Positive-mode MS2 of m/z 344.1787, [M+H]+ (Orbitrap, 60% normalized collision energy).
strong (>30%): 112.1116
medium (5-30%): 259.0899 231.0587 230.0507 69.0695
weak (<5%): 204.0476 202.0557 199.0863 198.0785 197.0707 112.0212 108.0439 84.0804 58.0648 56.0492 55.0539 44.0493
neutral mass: 343.1718
precursor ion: C19H26N3OS+
fragments: 259.0899 C14H15N2OS+, 231.0587 C12H11N2OS+, 230.0507 C12H10N2OS+, 112.1116 C7H14N+, 84.0804 C5H10N+, 69.0695 C5H9+, 56.0492 C3H6N+
neutral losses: C5H11N (piperidine) to 259.0899
diagnostic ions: 84.0804 = tetrahydropyridinium (piperidine type)
formula: C19H25N3OS
rdbe: 9
groups: tertiary amine, thioether, benzene ring, piperidine
smiles: CCOc1ccc(-c2ccc(SCCN3CCCCC3)nn2)cc1
